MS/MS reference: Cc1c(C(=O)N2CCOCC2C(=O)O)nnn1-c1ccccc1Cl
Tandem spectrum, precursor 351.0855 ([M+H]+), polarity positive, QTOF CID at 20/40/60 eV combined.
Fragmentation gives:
>30%: [152.027	192.022	210.032	305.080 [C14H14ClN4O2+]]
5-30%: [194.037	164.027	111.000 [C6H4Cl+]	351.086 [C15H16ClN4O4+]	220.028 [C10H7ClN3O+]	178.042	192.058	86.061 [C4H8NO+]	323.079	128.050	238.035	249.079]
